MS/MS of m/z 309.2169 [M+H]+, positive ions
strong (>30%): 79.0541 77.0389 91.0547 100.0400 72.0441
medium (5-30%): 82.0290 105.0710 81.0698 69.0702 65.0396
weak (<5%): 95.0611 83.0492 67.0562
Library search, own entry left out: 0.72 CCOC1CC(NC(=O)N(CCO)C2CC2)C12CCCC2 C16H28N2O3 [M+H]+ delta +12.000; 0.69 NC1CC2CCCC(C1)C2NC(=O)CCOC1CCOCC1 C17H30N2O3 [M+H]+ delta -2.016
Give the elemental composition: C17H28N2O3
Molecular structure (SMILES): N(C(=O)CCC(=O)NC1CCCC1)C1CCOC(C2CC2)C1
Instrument: Bruker timsTOF Pro 2
Which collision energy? 60 eV
Collision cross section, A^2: 180.6
